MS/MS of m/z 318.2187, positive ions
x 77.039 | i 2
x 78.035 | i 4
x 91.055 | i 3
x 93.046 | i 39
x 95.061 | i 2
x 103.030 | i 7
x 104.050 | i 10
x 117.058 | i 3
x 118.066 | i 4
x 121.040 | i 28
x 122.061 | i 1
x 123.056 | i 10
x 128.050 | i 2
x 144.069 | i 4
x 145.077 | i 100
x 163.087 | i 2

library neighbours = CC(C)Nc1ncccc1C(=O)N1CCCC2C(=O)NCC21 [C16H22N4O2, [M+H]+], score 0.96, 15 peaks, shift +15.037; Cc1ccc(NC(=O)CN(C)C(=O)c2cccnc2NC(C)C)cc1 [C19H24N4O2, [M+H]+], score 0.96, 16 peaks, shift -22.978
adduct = [M+H]+
candidate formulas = C18H27N3O2 (+3.5 ppm), C15H31N3O2S (-7.2 ppm), C13H27F4N3O (+7.6 ppm), C13H25F2N7 (-8.0 ppm), C15H28F5N (-8.7 ppm); 13 CHNOPSFCl formulas within 10 ppm
formula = C18H27N3O2
fragments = 145.077 C9H9N2+; 144.069 C9H8N2+; 123.056 C6H7N2O+; 121.040 C6H5N2O+; 118.066 C8H8N+; 104.050 C7H6N+; 103.030 C6H3N2+; 93.046 C5H5N2+
smiles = CCOC1CC2(CCN(C(=O)c3cccnc3NC(C)C)C2)C1
instrument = Bruker timsTOF Pro 2
collision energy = 60 eV
